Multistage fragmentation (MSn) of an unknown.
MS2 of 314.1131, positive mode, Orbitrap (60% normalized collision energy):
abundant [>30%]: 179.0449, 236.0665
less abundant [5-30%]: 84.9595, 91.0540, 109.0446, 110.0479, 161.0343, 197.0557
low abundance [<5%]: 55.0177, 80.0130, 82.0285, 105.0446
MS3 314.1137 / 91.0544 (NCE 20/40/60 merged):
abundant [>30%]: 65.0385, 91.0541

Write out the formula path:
C16H16N3O4+, minus C9H9N3O4 gives C7H7+
1. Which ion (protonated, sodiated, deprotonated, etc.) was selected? [M+H]+
2. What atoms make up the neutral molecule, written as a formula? C16H15N3O4
3. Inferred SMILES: Cn1c(=O)c2c(=O)c(Cc3ccccc3)c(O)[nH]c2n(C)c1=O
